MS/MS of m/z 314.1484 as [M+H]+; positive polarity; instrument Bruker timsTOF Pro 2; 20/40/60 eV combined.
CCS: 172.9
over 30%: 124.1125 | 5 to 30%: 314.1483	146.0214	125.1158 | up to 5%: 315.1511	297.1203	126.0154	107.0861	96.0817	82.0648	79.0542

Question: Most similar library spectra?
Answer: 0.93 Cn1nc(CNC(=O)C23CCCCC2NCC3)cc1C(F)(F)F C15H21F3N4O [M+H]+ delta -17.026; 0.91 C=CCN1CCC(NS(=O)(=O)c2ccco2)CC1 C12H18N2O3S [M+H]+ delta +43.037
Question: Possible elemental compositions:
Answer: C10H16FN9O2 (+0.1 ppm), C11H24ClN3O5 (+2.2 ppm), C15H18F3N3O (+3.0 ppm), C13H23N5S2 (+5.2 ppm), C10H25ClN5O2P (-7.4 ppm); 34 CHNOPSFCl formulas within 10 ppm
Question: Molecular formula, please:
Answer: C15H18F3N3O
Question: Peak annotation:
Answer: 146.0214 C6H3F3N+; 124.1125 C8H14N+; 79.0542 C6H7+
Question: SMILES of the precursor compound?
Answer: NC1CC12CCC(NC(=O)c1cc(C(F)(F)F)ccn1)CC2
